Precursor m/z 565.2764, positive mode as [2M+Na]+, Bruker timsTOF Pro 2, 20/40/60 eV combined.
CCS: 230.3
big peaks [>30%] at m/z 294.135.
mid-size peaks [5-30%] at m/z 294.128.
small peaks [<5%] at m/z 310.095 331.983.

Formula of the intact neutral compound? C14H17N5O
